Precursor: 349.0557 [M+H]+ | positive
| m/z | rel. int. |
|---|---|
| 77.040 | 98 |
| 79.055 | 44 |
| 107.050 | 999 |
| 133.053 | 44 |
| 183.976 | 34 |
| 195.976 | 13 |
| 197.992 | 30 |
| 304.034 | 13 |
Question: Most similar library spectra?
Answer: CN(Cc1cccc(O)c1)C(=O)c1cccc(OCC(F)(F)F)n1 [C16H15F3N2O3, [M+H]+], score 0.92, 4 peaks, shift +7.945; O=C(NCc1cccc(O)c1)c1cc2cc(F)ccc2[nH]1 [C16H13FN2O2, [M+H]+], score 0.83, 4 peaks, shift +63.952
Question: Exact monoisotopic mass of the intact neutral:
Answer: 348.0473
Question: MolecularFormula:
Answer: C16H17BrN2O2
Question: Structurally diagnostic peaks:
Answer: 77.040 = phenyl
Question: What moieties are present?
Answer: amide, phenol, tertiary amine, benzene ring, aryl bromide
Question: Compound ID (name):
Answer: 2-(3-bromophenyl)-2-{[(3-hydroxyphenyl)methyl](methyl)amino}acetamide
Question: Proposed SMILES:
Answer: CN(Cc1cccc(O)c1)C(C(N)=O)c1cccc(Br)c1
Question: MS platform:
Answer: Bruker timsTOF Pro 2
Question: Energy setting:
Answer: 40 eV
Question: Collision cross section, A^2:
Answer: 176.1
